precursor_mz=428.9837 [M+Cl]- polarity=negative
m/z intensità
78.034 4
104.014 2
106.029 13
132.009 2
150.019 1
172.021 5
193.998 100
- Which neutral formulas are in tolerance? C15H8ClF5N2O3 (-0.2 ppm), C10H6ClF3N8O4 (-2.4 ppm), C12H15Cl2F3N2O3S (+2.7 ppm); 123 CHNOPSFCl formulas within 5 ppm
- Top-ranked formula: C15H8ClF5N2O3
- For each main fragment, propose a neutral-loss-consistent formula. 193.998 C7H4ClF3N-, 172.021 C7H4F2NO2-, 106.029 C6H4NO-, 78.034 C5H4N-
- Top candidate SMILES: O=C(Nc1ccc2c(c1)OC(F)(F)O2)Nc1ccc(Cl)c(C(F)(F)F)c1
- MS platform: Orbitrap ID-X
- Which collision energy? NCE 60
